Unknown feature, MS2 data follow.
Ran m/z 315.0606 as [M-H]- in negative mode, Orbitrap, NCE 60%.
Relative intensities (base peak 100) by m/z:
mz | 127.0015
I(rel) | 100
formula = C16H13FN2O2S
smiles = O=c1[nH]c2ccccc2c(=O)n1CCSc1ccc(F)cc1
